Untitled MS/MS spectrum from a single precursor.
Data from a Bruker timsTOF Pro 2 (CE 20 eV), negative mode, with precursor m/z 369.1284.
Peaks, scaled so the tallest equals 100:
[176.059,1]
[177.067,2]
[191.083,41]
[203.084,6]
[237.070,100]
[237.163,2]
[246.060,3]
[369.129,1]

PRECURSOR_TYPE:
[M-H]-
What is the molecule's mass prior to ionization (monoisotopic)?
370.1351
Annotated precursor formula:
C20H21N2O3S-
Which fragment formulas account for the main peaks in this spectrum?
237.070 C11H13N2O2S-, 203.084 C11H11N2O2-, 191.083 C10H11N2O2-
Q: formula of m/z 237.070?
C11H13N2O2S-
Mass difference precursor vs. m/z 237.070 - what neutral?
C9H8O
Top-ranked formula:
C20H22N2O3S
How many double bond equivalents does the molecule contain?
11
What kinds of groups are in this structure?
amide, methoxy, thioether, benzene ring
Best-matching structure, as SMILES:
COc1ccc(NC(=O)C2CSCN2C(=O)Cc2cccc(C)c2)cc1
